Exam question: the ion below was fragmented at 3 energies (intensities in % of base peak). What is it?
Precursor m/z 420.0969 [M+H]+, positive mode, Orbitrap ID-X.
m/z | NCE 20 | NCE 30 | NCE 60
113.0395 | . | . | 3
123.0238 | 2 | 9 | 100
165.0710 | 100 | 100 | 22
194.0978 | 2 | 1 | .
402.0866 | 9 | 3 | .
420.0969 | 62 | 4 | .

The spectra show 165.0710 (C10H10FO+) as the strongest signal at low energy, with 123.0238 (C7H4FO+) taking its place at high energy.
FRAGMENTS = 165.0710 C10H10FO+, 123.0238 C7H4FO+
FORMULA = C21H23BrFNO2
CLASS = Carbonyl compounds
SMILES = O=C(CCCN1CCC(O)(c2ccc(Br)cc2)CC1)c1ccc(F)cc1
NAME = bromperidol
